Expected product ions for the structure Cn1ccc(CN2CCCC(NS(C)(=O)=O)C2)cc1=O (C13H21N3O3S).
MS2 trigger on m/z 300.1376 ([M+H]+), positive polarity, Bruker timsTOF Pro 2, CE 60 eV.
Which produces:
94.0654 100 C6H8N+
110.0603 70 C6H8NO+
123.0678 20 C7H9NO+
78.0342 12 C5H4N+
122.0602 10 C7H8NO+
84.0811 10 C5H10N+
82.0653 8 C5H8N+
93.0577 6 C6H7N+
70.0658 5 C4H8N+
134.0966 5
80.0497 4 C5H6N+
92.0499 4 C6H6N+
Collision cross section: 161.1
